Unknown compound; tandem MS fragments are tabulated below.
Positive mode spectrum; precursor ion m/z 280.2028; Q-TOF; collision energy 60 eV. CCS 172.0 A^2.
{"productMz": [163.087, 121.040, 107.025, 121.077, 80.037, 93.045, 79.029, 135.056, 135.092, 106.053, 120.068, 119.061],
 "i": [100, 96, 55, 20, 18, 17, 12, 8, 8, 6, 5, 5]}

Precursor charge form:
[M+H]+
Precursor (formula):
C15H26N3O2+
Peak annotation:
163.087 C9H11N2O+; 121.040 C6H5N2O+; 107.025 C5H3N2O+
Going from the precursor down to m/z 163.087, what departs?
C6H15NO
Empirical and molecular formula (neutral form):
C15H25N3O2
What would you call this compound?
N-(1-hydroxy-4-methylpentan-3-yl)-6-methyl-5H,6H,7H,8H-imidazo[1,2-a]pyridine-2-carboxamide
Which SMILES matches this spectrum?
CC1CCc2nc(C(=O)NC(CCO)C(C)C)cn2C1
